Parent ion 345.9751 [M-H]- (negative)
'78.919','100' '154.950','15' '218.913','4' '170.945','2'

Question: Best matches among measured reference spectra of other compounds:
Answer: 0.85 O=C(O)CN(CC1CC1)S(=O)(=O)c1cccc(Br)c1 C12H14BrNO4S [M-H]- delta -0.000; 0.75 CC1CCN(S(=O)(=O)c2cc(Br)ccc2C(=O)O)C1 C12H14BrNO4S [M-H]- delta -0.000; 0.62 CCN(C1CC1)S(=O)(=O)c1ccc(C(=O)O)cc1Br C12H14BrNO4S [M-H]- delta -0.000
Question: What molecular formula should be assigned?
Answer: C12H14BrNO4S
Question: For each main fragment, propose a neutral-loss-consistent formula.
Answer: 218.913 C6H4BrO2S-, 154.950 C6H4Br-, 78.919 Br-
Question: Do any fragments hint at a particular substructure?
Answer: 78.919 = bromide
Question: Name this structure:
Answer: 2-[N-(cyclopropylmethyl)-4-bromobenzenesulfonamido]acetic acid
Question: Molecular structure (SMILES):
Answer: O=C(O)CN(CC1CC1)S(=O)(=O)c1ccc(Br)cc1
Question: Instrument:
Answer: Bruker timsTOF Pro 2
Question: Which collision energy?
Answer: 60 eV
Question: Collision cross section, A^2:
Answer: 168.8
